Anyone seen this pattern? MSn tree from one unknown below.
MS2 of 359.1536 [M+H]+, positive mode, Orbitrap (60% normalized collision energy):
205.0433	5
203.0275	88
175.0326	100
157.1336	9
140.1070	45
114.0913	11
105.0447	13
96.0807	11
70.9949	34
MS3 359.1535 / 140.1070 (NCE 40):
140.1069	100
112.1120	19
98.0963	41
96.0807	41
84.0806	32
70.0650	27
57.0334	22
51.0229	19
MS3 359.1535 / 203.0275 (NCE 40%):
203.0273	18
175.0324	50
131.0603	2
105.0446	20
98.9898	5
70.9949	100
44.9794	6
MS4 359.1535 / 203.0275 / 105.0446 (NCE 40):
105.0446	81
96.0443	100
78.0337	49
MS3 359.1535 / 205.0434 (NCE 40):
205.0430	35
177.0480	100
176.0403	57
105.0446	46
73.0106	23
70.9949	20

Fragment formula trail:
C18H23N4O2S+, minus C10H9N3OS gives C8H14NO+
C18H23N4O2S+, minus C8H16N2O gives C10H7N2OS+, minus C4H2OS gives C6H5N2+
C18H23N4O2S+, minus C8H14N2O gives C10H9N2OS+
Formula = C18H22N4O2S
Smiles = C(=O)(Cc1csc(-c2ccccn2)n1)NCC1CN2CCCC2CO1
